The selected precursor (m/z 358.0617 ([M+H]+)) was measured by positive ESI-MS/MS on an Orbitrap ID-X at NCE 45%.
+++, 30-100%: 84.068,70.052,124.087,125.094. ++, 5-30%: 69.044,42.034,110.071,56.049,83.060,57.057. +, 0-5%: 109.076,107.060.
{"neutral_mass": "357.0550", "precursor_ion": "C14H17ClN3O4S+", "fragments": "125.094 C6H11N3+; 124.087 C6H10N3+; 110.071 C5H8N3+; 83.060 C4H7N2+", "formula": "C14H16ClN3O4S", "rdbe": "8", "groups": "sulfonamide; benzene ring; pyrazole; aryl chloride", "smiles": "CCc1nn(C)cc1NS(=O)(=O)c1cc2c(cc1Cl)OCCO2"}
